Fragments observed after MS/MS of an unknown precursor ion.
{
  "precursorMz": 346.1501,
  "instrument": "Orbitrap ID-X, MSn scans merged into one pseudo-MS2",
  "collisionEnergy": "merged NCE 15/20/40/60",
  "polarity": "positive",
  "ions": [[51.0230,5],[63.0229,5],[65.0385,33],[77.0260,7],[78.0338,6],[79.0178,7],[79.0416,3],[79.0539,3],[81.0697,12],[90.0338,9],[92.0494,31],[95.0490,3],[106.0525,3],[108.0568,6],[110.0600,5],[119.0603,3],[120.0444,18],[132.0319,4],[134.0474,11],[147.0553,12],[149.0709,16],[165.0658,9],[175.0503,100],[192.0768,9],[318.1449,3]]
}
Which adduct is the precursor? [M+H]+. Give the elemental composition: C16H19N5O4. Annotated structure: COc1ccc(C(=O)NC2CCC(C(=O)O)CC2)cc1-n1cnnn1.
